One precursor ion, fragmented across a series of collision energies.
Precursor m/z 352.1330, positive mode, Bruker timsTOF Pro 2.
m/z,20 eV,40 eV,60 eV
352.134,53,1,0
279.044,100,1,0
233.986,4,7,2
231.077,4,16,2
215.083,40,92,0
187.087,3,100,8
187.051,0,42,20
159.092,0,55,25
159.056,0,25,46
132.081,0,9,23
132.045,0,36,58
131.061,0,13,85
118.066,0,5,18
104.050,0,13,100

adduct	[M+H]+
fragments	279.044 C12H11N2O4S+, 215.083 C12H11N2O2+, 187.087 C11H11N2O+, 187.051 C10H7N2O2+, 159.092 C10H11N2+, 159.056 C9H7N2O+, 118.066 C8H8N+
formula	C16H21N3O4S
smiles	CCNC(=O)c1cc(O)nc2ccc(S(=O)(=O)N(CC)CC)cc12
